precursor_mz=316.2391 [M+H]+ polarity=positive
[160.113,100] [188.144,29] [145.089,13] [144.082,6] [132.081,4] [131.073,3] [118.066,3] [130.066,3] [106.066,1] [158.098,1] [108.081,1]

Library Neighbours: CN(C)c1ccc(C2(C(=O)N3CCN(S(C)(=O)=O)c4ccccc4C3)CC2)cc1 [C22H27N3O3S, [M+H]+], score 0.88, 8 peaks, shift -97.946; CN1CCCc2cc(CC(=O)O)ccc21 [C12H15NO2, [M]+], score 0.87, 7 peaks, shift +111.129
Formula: C19H29N3O
Fragments: 188.144 C13H18N+, 160.113 C11H14N+, 145.089 C10H11N+, 144.082 C10H10N+, 132.081 C9H10N+, 131.073 C9H9N+
Groups: amide, tertiary amine, aniline nitrogen, benzene ring, piperidine
Smiles: CC(Nc1ccccc1CN1CCCC(C(N)=O)C1)C1CCC1
Name: 1-({2-[(1-cyclobutylethyl)amino]phenyl}methyl)piperidine-3-carboxamide
Instrument: Bruker timsTOF Pro 2
Collision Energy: 40 eV
